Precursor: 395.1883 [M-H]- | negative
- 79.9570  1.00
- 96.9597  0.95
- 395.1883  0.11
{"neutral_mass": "396.1970", "formula": "C21H32O5S", "name": "pregnenolone sulfate", "smiles": "OS(=O)(=O)OC1CCC2(C)C(=CCC3C2CCC2(C)C(C(C)=O)CCC32)C1", "reported_from": "Homo sapiens", "instrument": "Orbitrap ID-X, MSn scans merged into one pseudo-MS2", "collision_energy": "stepped or merged NCE 20/40/45/60"}
